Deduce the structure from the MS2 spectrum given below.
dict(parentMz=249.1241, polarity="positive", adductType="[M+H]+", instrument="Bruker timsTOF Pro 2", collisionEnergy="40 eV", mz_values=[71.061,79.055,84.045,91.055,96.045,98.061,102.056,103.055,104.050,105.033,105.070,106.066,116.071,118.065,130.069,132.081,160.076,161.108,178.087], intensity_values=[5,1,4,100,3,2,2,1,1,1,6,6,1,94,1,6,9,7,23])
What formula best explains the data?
C13H16N2O3
How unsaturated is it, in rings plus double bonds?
7
Functional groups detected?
carboxylic acid, lactam, tertiary amine, benzene ring, piperazine
What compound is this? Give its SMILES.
O=C(O)CCN1CCNC(=O)C1c1ccccc1
